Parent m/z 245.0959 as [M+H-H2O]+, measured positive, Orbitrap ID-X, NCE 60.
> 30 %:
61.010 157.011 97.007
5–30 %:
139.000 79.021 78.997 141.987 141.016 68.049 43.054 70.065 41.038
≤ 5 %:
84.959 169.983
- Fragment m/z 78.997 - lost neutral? C10H14O2
- Write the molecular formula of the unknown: C10H18N2O4S
- Substructures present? carboxylic acid; sulfonamide; pyrrolidine
- Suggested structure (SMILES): O=C(O)C1CCC(NS(=O)(=O)N2CCCC2)C1
